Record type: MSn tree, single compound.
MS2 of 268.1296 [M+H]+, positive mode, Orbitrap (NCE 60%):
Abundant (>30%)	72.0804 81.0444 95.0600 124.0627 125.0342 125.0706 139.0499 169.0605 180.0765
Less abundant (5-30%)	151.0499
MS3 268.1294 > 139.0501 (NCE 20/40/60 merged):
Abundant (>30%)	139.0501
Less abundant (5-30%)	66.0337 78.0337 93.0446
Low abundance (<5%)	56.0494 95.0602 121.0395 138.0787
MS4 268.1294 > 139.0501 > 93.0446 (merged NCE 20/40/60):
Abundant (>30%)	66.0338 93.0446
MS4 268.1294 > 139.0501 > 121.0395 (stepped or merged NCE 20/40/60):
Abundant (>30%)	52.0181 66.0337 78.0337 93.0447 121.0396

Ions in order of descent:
C12H18N3O4+ -(C6H11NO2)-> C6H7N2O2+ -(CH2O2)-> C5H5N2+
C12H18N3O4+ -(C6H11NO2)-> C6H7N2O2+ -(H2O)-> C6H5N2O+
Q: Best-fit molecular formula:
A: C12H17N3O4
Q: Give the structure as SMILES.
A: O1CCn2c(C(=O)N(CCC)CC(=O)O)cnc2C1
